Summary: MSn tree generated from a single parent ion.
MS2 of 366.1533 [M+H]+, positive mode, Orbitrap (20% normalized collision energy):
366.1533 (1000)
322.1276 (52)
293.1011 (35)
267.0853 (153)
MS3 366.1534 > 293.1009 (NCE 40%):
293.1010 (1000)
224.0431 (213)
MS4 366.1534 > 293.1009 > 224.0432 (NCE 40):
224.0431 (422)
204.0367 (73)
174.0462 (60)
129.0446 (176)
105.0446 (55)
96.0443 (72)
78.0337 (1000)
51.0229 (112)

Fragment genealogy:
C17H19F3N5O+ -(C3H7NO)-> C14H12F3N4+ -(C4H7N)-> C10H5F3N3+
{"formula": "C17H18F3N5O", "smiles": "FC(F)(F)c1cc(N2CCN(C3COC3)CC2)nc(-c2cccnc2)n1"}
